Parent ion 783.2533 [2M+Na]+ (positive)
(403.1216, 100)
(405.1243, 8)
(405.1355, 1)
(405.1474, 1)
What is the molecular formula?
C17H21FN4O3S
Instrument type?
Bruker timsTOF Pro 2
Collision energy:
60 eV
CCS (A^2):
284.1
